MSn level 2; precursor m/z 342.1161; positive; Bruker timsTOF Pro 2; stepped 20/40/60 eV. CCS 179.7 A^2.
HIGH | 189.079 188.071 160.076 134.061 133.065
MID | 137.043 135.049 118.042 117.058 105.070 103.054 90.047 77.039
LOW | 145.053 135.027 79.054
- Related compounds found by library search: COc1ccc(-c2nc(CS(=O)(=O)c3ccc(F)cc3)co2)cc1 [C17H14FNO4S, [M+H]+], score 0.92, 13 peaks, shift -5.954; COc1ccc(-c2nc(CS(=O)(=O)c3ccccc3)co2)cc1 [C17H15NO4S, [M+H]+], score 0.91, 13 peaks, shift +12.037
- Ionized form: [M+H]+
- Mass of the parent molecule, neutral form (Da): 341.1086
- Which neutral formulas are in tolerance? C19H19NO3S (+0.8 ppm), C12H25ClN3O2PS (-1.6 ppm), C14H22F3NOS2 (-2.0 ppm); 68 CHNOPSFCl formulas within 10 ppm
- Suggest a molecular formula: C19H19NO3S
- Give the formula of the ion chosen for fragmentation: C19H20NO3S+
- What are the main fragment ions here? 189.079 C11H11NO2+; 188.071 C11H10NO2+; 160.076 C10H10NO+; 137.043 C8H9S+; 134.061 C8H8NO+; 117.058 C8H7N+; 103.054 C8H7+; 90.047 C7H6+
- What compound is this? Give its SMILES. COc1ccc(-c2nc(CS(=O)CCc3ccccc3)co2)cc1
- What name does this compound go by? 2-(4-methoxyphenyl)-4-[(2-phenylethanesulfinyl)methyl]-1,3-oxazole
